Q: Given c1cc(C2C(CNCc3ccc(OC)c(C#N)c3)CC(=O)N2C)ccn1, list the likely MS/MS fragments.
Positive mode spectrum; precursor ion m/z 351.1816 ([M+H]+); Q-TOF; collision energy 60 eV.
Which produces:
strong (>30%): 92.0501 135.0926
medium (5-30%): 94.0657 106.0665 108.0821 129.0698
weak (<5%): 65.0400 91.0552 107.0734 110.0607 117.0580 118.0655 119.0604 123.0930 128.0638 133.0764 146.0604 178.0974
Collision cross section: 188.2
